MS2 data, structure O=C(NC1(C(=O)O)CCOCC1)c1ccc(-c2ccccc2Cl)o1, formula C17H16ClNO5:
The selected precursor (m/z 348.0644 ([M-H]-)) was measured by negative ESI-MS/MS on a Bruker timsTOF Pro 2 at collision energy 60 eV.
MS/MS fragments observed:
65.003:10[C4HO-] 91.990:22 115.056:33[C9H7-] 117.034:15 135.001:100 141.034:10[C10H5O-] 143.048:29 150.056:10[C8H8NO2-] 168.021:18 169.029:21[C11H5O2-] 177.010:26[C10H6ClO-] 192.065:39
